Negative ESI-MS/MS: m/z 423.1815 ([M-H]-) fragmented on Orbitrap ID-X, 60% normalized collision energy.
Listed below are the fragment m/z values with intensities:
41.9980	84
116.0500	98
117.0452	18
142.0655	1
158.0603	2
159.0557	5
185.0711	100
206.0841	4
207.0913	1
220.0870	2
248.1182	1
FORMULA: C26H24N4O2
GROUPS: amide, methoxy, benzene ring, indole, imidazole
SMILES: COCCn1c(C(=O)NC(c2ccccc2)c2nc3ccccc3[nH]2)cc2ccccc21
